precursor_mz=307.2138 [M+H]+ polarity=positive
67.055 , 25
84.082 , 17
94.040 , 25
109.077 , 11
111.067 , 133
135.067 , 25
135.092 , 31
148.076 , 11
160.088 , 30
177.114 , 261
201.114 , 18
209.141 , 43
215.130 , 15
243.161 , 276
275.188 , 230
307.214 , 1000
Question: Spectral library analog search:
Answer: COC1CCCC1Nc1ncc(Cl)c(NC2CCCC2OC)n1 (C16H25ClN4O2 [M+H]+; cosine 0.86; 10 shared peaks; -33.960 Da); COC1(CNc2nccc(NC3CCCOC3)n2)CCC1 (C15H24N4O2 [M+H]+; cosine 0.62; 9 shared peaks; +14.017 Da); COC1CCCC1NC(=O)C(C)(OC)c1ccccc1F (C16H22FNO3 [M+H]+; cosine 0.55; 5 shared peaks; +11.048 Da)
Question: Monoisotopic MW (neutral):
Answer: 306.2056
Question: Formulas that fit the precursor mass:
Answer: C13H27FN4O3 (-0.6 ppm), C14H31N2O3P (-2.3 ppm), C16H26N4O2 (+3.1 ppm), C16H34OS2 (+4.6 ppm), C9H23FN10O (+8.1 ppm); 11 CHNOPSFCl formulas within 10 ppm
Question: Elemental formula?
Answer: C16H26N4O2
Question: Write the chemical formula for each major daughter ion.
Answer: 275.188 C15H23N4O+; 243.161 C14H19N4+; 209.141 C10H17N4O+; 177.114 C9H13N4+; 111.067 C4H7N4+
Question: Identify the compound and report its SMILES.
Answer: COC1CCCC1Nc1ccnc(NC2CCCC2OC)n1
Question: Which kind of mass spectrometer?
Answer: Bruker timsTOF Pro 2
Question: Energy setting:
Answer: stepped 20/40/60 eV
